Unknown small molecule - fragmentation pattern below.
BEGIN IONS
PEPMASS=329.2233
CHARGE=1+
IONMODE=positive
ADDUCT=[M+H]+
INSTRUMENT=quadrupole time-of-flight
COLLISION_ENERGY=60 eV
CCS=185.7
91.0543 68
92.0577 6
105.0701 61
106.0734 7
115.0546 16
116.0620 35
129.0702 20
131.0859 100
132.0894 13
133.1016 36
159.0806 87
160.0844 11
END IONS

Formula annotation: C20H28N2O2. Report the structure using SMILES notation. Cc1ccc(C(=O)NC2CCCC2N2CCC(O)C2)c2c1CCC2.
